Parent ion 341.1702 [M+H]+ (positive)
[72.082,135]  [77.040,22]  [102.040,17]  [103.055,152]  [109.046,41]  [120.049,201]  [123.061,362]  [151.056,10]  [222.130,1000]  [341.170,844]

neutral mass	340.1621
formula	C17H25FN2O2S
precursor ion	C17H26FN2O2S+
fragments	222.130 C13H17FNO+; 123.061 C8H8F+; 120.049 C4H10NOS+; 109.046 C7H6F+; 72.082 C4H10N+
diagnostic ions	109.046 = fluorobenzyl
smiles	CC(C)(CNC(=O)CCc1cccc(F)c1)N1CCS(=O)CC1
instrument	Bruker timsTOF Pro 2
collision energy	20/40/60 eV combined
ccs	173.3
